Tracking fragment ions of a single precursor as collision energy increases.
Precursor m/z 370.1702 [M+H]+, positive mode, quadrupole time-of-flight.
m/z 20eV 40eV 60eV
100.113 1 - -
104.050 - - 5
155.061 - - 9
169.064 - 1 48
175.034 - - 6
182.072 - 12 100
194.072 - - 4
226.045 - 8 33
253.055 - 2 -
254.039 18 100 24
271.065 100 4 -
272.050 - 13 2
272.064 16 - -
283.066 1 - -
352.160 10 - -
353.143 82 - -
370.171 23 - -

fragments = 353.143 C19H21N4OS+; 352.160 C19H22N5S+; 271.065 C13H11N4OS+; 254.039 C13H8N3OS+; 226.045 C12H8N3S+
formula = C19H23N5OS
smiles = CCC(N)(CC)CNC(=O)c1csc(-c2cnn(-c3ccccc3)c2)n1
